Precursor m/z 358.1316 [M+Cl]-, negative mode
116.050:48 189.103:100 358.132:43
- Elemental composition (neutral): C19H21N3O2
- Give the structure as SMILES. CCNC(=O)C1Cc2ccccc2N1C(=O)NCc1ccccc1
- Which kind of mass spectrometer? Orbitrap ID-X
- Energy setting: merged NCE 15/20/60
